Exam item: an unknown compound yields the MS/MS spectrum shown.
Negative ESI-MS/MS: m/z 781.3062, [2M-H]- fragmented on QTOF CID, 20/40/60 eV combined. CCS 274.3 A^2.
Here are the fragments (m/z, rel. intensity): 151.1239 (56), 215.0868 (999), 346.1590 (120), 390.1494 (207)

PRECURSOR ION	C38H49N6O8S2-
FRAGMENTS	390.1494 C19H24N3O4S-; 151.1239 C9H15N2-
FORMULA	C19H25N3O4S
GROUPS	carboxylic acid, aniline nitrogen, sulfonamide, benzene ring, pyrazole
SMILES	OC(=O)C1CCN(S(=O)(=O)c2c(C)nn(CC(C)C)c2C)c2ccccc21
